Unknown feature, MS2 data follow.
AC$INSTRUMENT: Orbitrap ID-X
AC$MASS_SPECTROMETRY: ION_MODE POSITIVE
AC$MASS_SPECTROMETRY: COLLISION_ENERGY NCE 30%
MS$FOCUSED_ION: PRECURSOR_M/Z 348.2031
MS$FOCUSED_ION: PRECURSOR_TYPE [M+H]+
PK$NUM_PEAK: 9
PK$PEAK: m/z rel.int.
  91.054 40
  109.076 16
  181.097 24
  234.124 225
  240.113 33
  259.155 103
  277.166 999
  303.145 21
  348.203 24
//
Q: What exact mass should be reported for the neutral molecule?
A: 347.1957
Q: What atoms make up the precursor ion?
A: C17H26N5O3+
Q: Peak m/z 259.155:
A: C14H19N4O+
Q: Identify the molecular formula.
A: C17H25N5O3
Q: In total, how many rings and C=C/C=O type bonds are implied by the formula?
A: 8
Q: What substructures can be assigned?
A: amide, aniline nitrogen, urea, pyridine, piperazine, morpholine
Q: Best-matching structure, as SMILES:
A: CCNC(=O)N1CCN(C(=O)c2cc(N3CCOCC3)ccn2)CC1
